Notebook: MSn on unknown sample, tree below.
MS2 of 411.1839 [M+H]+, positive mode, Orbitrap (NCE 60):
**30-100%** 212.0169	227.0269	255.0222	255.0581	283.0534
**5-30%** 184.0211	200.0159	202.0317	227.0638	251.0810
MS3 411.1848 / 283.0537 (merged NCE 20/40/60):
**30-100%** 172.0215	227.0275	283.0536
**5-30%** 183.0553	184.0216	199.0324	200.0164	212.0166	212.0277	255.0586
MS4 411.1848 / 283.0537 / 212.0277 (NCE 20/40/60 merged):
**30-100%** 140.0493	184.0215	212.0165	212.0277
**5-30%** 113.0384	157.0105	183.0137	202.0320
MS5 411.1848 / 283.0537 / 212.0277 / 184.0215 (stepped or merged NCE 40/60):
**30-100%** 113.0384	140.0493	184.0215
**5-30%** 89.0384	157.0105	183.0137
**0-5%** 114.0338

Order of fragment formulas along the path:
C22H27N4O2S+, minus C7H16N2 gives C15H11N2O2S+
1. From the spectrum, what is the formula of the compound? C22H26N4O2S
2. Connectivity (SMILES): CCCN1CCN(C(=O)c2ccc3c(c2)Sc2ncccc2C(=O)N3CC)CC1
